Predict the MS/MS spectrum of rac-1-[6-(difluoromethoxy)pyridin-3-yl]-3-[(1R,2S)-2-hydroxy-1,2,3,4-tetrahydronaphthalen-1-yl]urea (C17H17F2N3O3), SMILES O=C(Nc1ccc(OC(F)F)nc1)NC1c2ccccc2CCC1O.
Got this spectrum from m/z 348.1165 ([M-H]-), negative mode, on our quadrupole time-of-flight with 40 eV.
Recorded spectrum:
INTENSE (30-100%): 160.0768 [C10H10NO-]; 159.0376 [C6H5F2N2O-]; 108.0333 [C5H4N2O-] | MODERATE (5-30%): 188.0720 [C11H10NO2-]; 143.0503 [C10H7O-]; 139.0311 [C6H4FN2O-]; 119.0249 [C6H3N2O-] | FAINT (0-5%): 144.0812 [C10H10N-]; 111.0355 [C5H4FN2-]; 91.0301 [C5H3N2-]
